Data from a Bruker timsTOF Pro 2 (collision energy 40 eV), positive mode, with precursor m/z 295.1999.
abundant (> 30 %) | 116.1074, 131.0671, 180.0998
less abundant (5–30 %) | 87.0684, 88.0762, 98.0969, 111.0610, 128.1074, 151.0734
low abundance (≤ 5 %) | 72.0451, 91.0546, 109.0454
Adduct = [M+H]+
Neutral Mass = 294.1919
Precursor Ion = C14H26F3N2O+
Formula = C14H25F3N2O
Groups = amide; secondary amine; trifluoromethyl
Smiles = CCNC(=O)C(C)(C)CNC1CCCC(C(F)(F)F)C1
